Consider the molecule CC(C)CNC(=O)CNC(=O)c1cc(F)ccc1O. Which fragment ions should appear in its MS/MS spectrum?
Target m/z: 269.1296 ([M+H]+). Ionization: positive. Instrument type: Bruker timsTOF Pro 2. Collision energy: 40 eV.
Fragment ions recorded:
strong (>30%): 139.020
medium (5-30%): 74.096 83.029 111.024
weak (<5%): 131.116
